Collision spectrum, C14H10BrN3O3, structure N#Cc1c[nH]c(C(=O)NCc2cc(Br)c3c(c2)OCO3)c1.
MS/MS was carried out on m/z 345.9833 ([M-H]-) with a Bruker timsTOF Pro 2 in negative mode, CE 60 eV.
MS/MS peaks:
64.0206	25
78.9193	811
90.0217	22
90.0236	69
91.0311	1000
118.0308	61
120.0445	56
225.9491	29
